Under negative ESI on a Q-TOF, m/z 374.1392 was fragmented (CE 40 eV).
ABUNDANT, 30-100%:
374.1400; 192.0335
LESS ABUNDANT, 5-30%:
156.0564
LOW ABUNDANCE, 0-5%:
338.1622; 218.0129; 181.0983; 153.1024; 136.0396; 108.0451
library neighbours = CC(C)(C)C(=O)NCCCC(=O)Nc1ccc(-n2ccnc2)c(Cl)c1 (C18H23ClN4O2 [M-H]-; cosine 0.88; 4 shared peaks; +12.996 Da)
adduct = [M-H]-
neutral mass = 375.1462
candidate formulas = C18H22ClN5O2 (+0.7 ppm), C24H22FNS (+2.1 ppm), C12H24ClF2N5O4 (-5.4 ppm), C11H24F3N7S2 (-5.8 ppm); 88 CHNOPSFCl formulas within 10 ppm
formula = C18H22ClN5O2
rdbe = 10
smiles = CN(C)C(=O)N1CCC(C(=O)Nc2ccc(-n3ccnc3)c(Cl)c2)CC1
